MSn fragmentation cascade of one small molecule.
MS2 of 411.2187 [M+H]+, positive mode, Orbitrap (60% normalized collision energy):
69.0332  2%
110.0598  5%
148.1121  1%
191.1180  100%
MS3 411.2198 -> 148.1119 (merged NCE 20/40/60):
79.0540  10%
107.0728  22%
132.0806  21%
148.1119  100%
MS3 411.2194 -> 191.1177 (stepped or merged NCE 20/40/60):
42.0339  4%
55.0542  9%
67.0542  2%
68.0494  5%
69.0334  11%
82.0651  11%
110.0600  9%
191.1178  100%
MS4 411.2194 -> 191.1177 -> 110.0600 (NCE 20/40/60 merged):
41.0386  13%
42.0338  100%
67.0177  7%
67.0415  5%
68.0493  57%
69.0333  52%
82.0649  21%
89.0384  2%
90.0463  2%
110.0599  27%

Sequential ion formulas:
C23H28FN4O2+ -(C12H13FN2O)-> C11H15N2O+
Which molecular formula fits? C23H27FN4O2
Candidate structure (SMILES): Cc1nc2n(c(=O)c1CCN1CCC(c3noc4cc(F)ccc34)CC1)CCCC2
Compound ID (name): risperidone
